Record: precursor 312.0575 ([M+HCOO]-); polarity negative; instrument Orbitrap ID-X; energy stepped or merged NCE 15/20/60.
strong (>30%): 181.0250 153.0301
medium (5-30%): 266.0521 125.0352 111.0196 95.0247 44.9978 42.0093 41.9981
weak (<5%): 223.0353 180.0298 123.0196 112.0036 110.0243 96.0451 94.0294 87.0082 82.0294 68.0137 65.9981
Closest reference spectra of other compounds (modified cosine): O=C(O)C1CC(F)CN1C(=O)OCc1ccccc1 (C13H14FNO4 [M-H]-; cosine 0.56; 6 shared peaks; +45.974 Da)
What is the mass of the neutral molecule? 267.0604
Determine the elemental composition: C9H9N5O5
Precursor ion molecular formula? C10H10N5O7-
Neutral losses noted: CH2O2 (formic acid from the adduct) to 266.0521
Connectivity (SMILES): [N-]=[N+]=NC1(CO)OC2C(Oc3nc(=O)ccn32)C1O
